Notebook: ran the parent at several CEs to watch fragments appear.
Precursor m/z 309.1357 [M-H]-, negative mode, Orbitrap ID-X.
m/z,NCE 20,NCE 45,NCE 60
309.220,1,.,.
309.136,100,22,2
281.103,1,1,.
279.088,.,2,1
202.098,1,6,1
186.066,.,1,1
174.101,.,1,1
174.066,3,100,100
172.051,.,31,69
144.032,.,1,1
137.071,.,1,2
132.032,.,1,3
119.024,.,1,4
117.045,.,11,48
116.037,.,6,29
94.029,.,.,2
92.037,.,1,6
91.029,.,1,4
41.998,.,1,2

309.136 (C17H17N4O2-) rules the low-energy spectrum, and 174.066 (C9H8N3O-) rules the high-energy one.
fragments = 174.066 C9H8N3O-, 172.051 C9H6N3O-, 117.045 C7H5N2-, 116.037 C7H4N2-
formula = C17H18N4O2
name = N-[(2-ETHOXYPYRIDIN-3-YL)METHYL]-N-METHYL-1H-1,3-BENZODIAZOLE-5-CARBOXAMIDE
smiles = CCOc1ncccc1CN(C)C(=O)c1ccc2nc[nH]c2c1
